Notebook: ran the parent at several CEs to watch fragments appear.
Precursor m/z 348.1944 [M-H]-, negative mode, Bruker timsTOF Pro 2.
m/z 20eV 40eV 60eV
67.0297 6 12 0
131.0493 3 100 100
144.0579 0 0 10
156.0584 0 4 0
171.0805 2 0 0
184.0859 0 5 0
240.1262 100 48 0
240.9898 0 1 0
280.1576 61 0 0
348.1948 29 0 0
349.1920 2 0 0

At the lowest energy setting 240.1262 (C13H14N5-) is the base peak; at the highest, 131.0493 (C7H5N3-) is.
1. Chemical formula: C19H23N7
2. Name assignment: N-[(1,3-dimethyl-1H-pyrazol-5-yl)methyl]-1-[3-(1H-imidazol-1-yl)propyl]-1H-1,3-benzodiazol-2-amine
3. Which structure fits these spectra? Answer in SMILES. Cc1cc(CNc2nc3ccccc3n2CCCn2ccnc2)n(C)n1
